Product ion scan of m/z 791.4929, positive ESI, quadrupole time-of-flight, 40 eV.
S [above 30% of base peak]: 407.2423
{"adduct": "[2M+Na]+", "formula": "C22H32N4O2", "fragments": "407.2423 C22H32N4NaO2+"}
